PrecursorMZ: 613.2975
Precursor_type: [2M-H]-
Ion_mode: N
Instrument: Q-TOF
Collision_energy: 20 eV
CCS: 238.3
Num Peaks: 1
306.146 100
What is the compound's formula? C15H21N3O4
